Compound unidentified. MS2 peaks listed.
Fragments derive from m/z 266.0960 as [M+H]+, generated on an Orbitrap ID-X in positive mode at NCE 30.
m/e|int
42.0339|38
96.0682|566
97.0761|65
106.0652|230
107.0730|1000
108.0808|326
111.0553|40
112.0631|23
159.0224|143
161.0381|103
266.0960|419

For [M+H]+ the neutral molecule weighs 266.0960 - 1.0073 = 265.0887.
Elemental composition C12H15N3O2S (+0.9 ppm, RDBE 7), picked from 11 formulas within 5 ppm.
Major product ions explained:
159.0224 C5H7N2O2S+, loss of C7H9N
108.0808 C7H10N+, loss of C5H6N2O2S
107.0730 C7H9N+, loss of C5H7N2O2S
106.0652 C7H8N+, loss of C5H8N2O2S
96.0682 C5H8N2+, loss of C7H8NO2S
Rough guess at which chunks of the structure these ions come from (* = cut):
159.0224 *S(=O)(=O)c1c(C)n[nH]c1C
108.0808 *N(C)c1ccccc1
107.0730 *N(C)c1ccccc1
106.0652 *N(C)c1ccccc1
ID: Cc1n[nH]c(C)c1S(=O)(=O)N(C)c1ccccc1  FORMULA: C12H15N3O2S
